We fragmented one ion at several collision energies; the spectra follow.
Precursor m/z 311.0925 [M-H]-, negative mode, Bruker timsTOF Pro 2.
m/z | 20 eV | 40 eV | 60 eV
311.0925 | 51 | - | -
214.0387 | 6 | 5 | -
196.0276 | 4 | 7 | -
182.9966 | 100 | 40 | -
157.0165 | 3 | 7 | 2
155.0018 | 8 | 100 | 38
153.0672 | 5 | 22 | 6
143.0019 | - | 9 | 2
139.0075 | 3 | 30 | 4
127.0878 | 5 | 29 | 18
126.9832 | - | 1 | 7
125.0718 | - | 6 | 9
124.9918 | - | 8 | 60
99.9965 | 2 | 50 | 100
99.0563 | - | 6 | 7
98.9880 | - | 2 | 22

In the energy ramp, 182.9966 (C7H4ClN2O2-) starts as the base peak and 99.9965 (C4H3ClN-) ends as it.
1. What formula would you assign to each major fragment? 182.9966 C7H4ClN2O2-, 155.0018 C6H4ClN2O-, 153.0672 C7H9N2O2-, 139.0075 C6H4ClN2-, 127.0878 C6H11N2O-, 124.9918 C5H2ClN2-, 99.9965 C4H3ClN-, 98.9880 C4H2ClN-
2. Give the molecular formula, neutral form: C13H17ClN4O3
3. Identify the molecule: 4-chloro-N-{2-[2-(methylcarbamoyl)pyrrolidin-1-yl]-2-oxoethyl}-1H-pyrrole-2-carboxamide
4. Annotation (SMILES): CNC(=O)C1CCCN1C(=O)CNC(=O)c1cc(Cl)c[nH]1
